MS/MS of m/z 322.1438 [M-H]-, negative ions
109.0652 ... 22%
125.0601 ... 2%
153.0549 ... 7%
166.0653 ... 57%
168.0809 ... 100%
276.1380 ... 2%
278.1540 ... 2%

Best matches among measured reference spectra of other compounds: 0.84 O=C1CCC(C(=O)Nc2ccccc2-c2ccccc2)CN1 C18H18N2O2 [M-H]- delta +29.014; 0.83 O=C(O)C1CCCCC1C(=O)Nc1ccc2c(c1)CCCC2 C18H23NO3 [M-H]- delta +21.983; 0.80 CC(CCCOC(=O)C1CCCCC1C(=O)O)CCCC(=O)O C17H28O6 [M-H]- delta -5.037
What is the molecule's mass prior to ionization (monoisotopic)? 323.1521
What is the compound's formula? C20H21NO3
SMILES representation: O=C(O)C1CCCCC1C(=O)Nc1ccccc1-c1ccccc1
Which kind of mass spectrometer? Orbitrap ID-X
Which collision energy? 60% (normalized)
